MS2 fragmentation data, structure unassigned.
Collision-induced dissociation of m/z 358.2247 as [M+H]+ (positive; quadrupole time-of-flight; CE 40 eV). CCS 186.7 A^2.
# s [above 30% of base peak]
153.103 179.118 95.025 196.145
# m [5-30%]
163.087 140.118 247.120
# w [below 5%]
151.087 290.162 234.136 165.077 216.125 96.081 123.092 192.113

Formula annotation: C19H27N5O2. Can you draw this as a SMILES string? CCc1nnc(C2CCCN(C(=O)c3ccnn3C3CCCC3)C2C)o1.
